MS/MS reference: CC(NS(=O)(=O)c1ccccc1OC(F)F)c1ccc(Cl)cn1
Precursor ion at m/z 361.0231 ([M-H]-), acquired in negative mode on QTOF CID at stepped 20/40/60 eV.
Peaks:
361.0237 <0.55>[C14H12ClF2N2O3S-] 311.0268 <0.81>[C13H12ClN2O3S-] 156.9965 <1.00>[C6H5O3S-] 93.0352 <0.63>
CCS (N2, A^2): 172.0
